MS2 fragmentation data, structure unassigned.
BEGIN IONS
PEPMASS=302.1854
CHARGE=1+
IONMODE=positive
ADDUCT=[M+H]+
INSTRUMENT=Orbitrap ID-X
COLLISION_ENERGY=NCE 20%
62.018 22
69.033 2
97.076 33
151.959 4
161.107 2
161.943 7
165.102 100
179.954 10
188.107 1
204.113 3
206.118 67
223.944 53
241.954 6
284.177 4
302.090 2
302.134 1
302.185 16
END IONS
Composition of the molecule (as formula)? C17H23N3O2. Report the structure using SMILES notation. CCOc1ccc(NC(=O)CC(C)n2nc(C)cc2C)cc1.
